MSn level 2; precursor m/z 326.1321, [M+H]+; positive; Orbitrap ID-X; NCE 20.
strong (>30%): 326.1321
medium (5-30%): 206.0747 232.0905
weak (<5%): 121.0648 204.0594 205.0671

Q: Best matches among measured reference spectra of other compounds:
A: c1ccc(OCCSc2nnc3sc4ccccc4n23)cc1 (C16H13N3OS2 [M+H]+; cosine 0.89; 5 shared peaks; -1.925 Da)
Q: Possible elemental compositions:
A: C18H19N3OS (-0.2 ppm), C10H20F5N3OS (+0.3 ppm), C10H15N9O4 (+0.4 ppm), C8H17F2N9OS (+1.0 ppm); 20 CHNOPSFCl formulas within 5 ppm
Q: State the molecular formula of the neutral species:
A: C18H19N3OS
Q: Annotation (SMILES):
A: Cc1cccc(-n2c(C)nnc2SCCOc2ccccc2)c1
